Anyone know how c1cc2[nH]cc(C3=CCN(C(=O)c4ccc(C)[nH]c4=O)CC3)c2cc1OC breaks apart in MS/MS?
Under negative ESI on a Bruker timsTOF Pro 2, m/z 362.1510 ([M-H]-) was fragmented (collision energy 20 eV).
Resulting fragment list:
strong (>30%): 146.0618 [C9H8NO-] 151.0516 [C7H7N2O2-] 198.0932 [C13H12NO-] 362.1519 [C21H20N3O3-]
medium (5-30%): 131.0371 [C8H5NO-] 163.0519 [C8H7N2O2-]
weak (<5%): 183.0690 [C12H9NO-] 227.1189 [C14H15N2O-]
